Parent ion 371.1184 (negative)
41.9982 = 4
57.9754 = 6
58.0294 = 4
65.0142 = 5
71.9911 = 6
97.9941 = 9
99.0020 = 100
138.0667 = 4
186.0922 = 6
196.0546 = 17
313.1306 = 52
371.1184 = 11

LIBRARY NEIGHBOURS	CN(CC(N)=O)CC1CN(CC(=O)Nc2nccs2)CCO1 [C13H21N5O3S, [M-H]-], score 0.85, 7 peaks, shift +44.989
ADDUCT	[M-H]-
FORMULA	C18H20N4O3S
FRAGMENTS	196.0546 C8H10N3OS-; 186.0922 C12H12NO-; 99.0020 C3H3N2S-; 97.9941 C3H2N2S-; 58.0294 C2H4NO-; 41.9982 CNO-
GROUPS	amide, benzene ring, pyrrolidine, thiazole
SMILES	CC(=O)NCc1ccc(C(=O)N2CCCC2C(=O)Nc2nccs2)cc1
INSTRUMENT	Orbitrap ID-X
COLLISION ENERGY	NCE 45%
